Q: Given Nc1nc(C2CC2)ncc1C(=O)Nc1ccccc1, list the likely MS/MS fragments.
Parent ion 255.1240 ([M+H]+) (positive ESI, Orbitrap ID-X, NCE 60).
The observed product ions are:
mass,Relative intensity,Ion
52.0180,5,
68.0128,100,
68.0492,21,
77.0383,12,C6H5+
94.0649,4,C6H8N+
95.0237,86,
95.0488,39,
105.0444,7,C6H5N2+
107.0601,6,
116.0493,3,
128.0493,9,
134.0711,4,C7H8N3+
143.0602,11,
144.0442,4,
162.0662,4,C8H8N3O+
170.0713,37,C10H8N3+
